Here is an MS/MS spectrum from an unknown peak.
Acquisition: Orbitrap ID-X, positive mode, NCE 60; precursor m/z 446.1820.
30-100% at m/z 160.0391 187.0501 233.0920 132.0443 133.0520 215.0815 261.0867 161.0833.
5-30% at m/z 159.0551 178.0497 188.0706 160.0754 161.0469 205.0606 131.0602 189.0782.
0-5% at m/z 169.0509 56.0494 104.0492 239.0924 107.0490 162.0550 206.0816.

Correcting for [M+H]+, the parent compound comes out at 446.1820 - 1.0073 = 445.1747 Da.
Within 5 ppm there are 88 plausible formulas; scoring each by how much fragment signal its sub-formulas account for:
C24H23N5O4 -0.6 ppm, 100%
C16H27N7O6S +0.8 ppm, 99%
C19H24ClN9O2 +1.3 ppm, 100%
C18H24N9O3P +1.7 ppm, 100%
C19H23F4N5O3 +2.3 ppm, 99%
Tie-break: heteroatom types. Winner C24H23N5O4 (-0.6 ppm, RDBE 16); runner-up C19H24ClN9O2 needs more element kinds.
The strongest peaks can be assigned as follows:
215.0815 C12H11N2O2+, loss of C12H13N3O2
187.0501 C10H7N2O2+, loss of C14H17N3O2
159.0551 C9H7N2O+, loss of C15H17N3O3
Substructures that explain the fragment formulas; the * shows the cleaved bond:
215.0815 *c1nn(-c2ccc(OCC)cc2)ccc1=O
187.0501 *Oc1ccc(-n2ccc(=O)c(*)n2)cc1
Best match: CCOc1ccc(-n2ccc(=O)c(C(=O)Nc3c(C)n(C)n(-c4ccccc4)c3=O)n2)cc1 [C24H23N5O4]
Closely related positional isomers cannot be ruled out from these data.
